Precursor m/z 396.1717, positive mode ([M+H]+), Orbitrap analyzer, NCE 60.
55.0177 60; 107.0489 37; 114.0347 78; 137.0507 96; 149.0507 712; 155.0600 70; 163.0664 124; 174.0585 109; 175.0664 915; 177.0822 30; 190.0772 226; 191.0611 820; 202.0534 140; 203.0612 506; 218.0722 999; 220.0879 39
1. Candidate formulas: C22H22FN3O3 (-0.2 ppm), C25H21N3O2 (+2.6 ppm), C16H28Cl2FN5O (-2.7 ppm), C22H25ClF3N (+4.2 ppm), C20H27FNO4P (-4.4 ppm); 49 CHNOPSFCl formulas within 5 ppm
2. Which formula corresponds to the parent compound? C22H22FN3O3
3. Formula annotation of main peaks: 218.0722 C11H9FN3O+, 203.0612 C11H8FN2O+, 202.0534 C11H7FN2O+, 191.0611 C10H8FN2O+, 190.0772 C10H9FN3+, 175.0664 C10H8FN2+, 163.0664 C9H8FN2+, 149.0507 C8H6FN2+
4. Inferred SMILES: CC(C)c1ccc(OCC(=O)N2CCc3nc4ccc(F)cn4c(=O)c3C2)cc1
